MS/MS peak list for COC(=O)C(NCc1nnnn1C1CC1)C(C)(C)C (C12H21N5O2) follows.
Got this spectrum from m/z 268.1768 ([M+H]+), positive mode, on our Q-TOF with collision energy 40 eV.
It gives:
strong (>30%): 98.0969 [C6H12N+] 130.1231 [C7H16NO+]
medium (5-30%): 69.0706 [C5H9+] 100.1125 [C6H14N+]
weak (<5%): 111.0674 [C4H7N4+] 158.1178 [C8H16NO2+]
